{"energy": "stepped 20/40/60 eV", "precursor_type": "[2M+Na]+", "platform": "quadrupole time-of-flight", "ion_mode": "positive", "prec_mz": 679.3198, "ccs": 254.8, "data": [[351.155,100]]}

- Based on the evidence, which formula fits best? C16H20N6O2
- How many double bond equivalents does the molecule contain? 10
